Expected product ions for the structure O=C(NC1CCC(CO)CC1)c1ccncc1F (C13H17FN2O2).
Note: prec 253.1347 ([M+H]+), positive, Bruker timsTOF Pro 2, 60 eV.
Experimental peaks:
    [71.030,5]
    [78.034,15] C5H4N+
    [96.025,6] C5H3FN+
    [98.041,100] C5H5FN+
